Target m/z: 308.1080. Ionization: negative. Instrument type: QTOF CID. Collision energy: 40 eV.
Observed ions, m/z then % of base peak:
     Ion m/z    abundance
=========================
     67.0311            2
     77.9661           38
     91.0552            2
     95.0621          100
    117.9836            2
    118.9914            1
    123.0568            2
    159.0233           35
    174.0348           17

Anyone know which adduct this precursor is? [M-H]-
Neutral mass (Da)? 309.1147
Identify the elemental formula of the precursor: C14H18N3O3S-
Empirical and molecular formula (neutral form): C14H19N3O3S
Proposed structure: CCn1cc(S(=O)(=O)NC(CO)Cc2ccccc2)cn1
